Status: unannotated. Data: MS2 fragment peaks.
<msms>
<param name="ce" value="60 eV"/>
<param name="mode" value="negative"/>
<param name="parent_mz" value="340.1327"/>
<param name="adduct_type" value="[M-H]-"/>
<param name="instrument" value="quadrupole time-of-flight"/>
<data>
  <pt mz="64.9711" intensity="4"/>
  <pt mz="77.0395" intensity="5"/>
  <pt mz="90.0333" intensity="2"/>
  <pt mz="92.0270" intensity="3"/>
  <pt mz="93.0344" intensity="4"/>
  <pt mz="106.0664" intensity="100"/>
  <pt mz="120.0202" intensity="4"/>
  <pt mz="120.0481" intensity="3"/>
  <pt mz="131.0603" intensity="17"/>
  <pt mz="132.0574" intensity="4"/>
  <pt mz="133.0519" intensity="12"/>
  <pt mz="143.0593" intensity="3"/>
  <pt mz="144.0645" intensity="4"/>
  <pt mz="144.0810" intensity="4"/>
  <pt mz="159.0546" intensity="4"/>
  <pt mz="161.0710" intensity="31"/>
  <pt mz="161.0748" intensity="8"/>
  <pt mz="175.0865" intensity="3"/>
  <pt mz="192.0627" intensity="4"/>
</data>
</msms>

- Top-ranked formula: C15H23N3O4S
- What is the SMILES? CNS(=O)(=O)c1ccc(C(=O)NCCN2CCOC(C)C2)cc1
